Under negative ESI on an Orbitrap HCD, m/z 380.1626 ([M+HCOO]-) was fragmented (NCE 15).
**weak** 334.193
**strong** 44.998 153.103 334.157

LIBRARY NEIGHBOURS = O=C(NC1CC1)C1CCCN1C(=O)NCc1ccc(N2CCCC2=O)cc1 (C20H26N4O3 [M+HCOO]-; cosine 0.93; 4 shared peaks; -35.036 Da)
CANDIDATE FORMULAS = C17H22FN3O3 (-0.4 ppm), C9H24ClF2N7O2 (-1.2 ppm), C14H26ClF4NO (+1.5 ppm), C11H23FN7O2P (+2.7 ppm), C20H21N3O2 (+3.0 ppm); 21 CHNOPSFCl formulas within 5 ppm
FORMULA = C17H22FN3O3
FRAGMENTS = 334.157 C17H21FN3O3-; 153.103 C8H13N2O-
NEUTRAL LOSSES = CH2O2 (formic acid from the adduct) to 334.157
SMILES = COc1ccc(CNC(=O)N2CCCC2C(=O)NC2CC2)cc1F
